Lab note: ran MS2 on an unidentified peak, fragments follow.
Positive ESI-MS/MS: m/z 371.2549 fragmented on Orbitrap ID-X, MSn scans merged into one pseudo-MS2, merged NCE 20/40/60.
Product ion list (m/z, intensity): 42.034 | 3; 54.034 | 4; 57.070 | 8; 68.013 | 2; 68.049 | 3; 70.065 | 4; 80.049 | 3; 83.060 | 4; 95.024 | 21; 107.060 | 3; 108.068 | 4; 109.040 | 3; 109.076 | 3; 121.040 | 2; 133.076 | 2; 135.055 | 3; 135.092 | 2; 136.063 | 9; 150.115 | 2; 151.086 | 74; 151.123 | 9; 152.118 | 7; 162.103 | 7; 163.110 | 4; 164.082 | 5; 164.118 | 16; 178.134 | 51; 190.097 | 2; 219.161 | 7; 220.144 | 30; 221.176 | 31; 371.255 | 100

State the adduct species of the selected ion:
[M+H]+
What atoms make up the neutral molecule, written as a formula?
C20H30N6O
Suggested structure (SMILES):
Cc1cc(N2CCN(C(=O)c3cn[nH]c3C(C)(C)C)CC2)nc(C(C)C)n1
Compound:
4-[4-(3-tert-butyl-1H-pyrazole-4-carbonyl)piperazin-1-yl]-6-methyl-2-(propan-2-yl)pyrimidine
